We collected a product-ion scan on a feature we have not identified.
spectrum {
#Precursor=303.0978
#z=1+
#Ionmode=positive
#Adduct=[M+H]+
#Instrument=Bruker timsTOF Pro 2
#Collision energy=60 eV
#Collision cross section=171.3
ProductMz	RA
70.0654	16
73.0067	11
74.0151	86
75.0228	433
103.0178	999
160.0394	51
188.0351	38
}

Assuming [M+H]+, what neutral mass results? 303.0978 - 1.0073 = 302.0905 Da.
My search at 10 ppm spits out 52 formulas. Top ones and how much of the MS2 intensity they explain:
C15H14N2O5 +0.8 ppm, 100%
C13H16F2N2O2S +1.6 ppm, 100%
C16H10N6O -3.6 ppm, 100%
C9H15N6O4P +4.3 ppm, 100%
C13H11FN6O2 -7.4 ppm, 100%
Candidates C15H14N2O5 and C16H10N6O share identical fragment coverage; final call C15H14N2O5 (+0.8 ppm, RDBE 10).
Can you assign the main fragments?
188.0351 C10H6NO3+, loss of C5H9NO2
160.0394 C9H6NO2+, loss of C6H9NO3
103.0178 C7H3O+, loss of C8H12N2O4
75.0228 C6H3+, loss of C9H12N2O5
74.0151 C6H2+, loss of C9H13N2O5
Correct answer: CN1C(=O)c2ccc(C(=O)N3CCCC3C(=O)O)cc2C1=O with formula C15H14N2O5
